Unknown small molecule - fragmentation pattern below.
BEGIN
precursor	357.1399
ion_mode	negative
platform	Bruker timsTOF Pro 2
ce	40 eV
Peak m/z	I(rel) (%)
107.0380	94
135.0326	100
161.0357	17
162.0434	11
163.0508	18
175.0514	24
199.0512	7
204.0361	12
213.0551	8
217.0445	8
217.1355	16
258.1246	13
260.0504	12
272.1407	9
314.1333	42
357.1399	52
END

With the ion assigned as [M-H]-, the free molecule has mass 357.1399 + 1.0073 = 358.1472.
Considering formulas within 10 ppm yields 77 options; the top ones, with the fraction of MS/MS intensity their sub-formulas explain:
C15H23FN4O3S -0.9 ppm, 93%
C10H24ClFN8OS +1.5 ppm, 98%
C18H22N4O2S +2.3 ppm, 100%
C17H24ClFN2O3 +3.4 ppm, 93%
C12H25Cl2FN6O +5.8 ppm, 95%
Fragment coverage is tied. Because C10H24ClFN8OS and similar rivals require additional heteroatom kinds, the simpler C18H22N4O2S is chosen (+2.3 ppm; RDBE 10).
Fragment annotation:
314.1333 C17H20N3OS-, loss of isocyanic acid (CHNO)
217.1355 C13H17N2O-, loss of C5H4N2OS
175.0514 C9H7N2O2-, loss of C9H14N2S
163.0508 C8H7N2O2-, loss of C10H14N2S
161.0357 C8H5N2O2-, loss of C10H16N2S
Fragment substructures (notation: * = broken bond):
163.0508 *CN(*)C(=O)c1c[nH]c(=O)cc1C
161.0357 *CN(*)C(=O)c1c[nH]c(=O)cc1C
The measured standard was N-{6-azaspiro[2.5]octan-1-yl}-4-methyl-6-oxo-N-[(1,3-thiazol-2-yl)methyl]-1,6-dihydropyridine-3-carboxamide (C18H22N4O2S), SMILES Cc1cc(=O)[nH]cc1C(=O)N(Cc1nccs1)C1CC12CCNCC2.
